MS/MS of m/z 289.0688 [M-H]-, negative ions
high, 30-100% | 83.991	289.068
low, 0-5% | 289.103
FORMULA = C11H18N2O3S2
PRECURSOR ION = C11H17N2O3S2-
FRAGMENTS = 83.991 C3H2NS-
SMILES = COC(C)CS(=O)(=O)NC(c1nccs1)C1CC1
INSTRUMENT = Bruker timsTOF Pro 2
COLLISION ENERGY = 20/40/60 eV combined
CCS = 162.4
